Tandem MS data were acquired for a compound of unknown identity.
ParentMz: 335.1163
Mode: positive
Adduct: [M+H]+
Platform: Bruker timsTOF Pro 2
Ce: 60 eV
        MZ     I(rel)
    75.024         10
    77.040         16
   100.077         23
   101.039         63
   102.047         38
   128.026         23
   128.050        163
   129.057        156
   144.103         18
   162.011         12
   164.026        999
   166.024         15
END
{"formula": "C17H19ClN2O3", "smiles": "O=C(Cc1c[nH]c2cccc(Cl)c12)N1CCOC2COCCC21"}
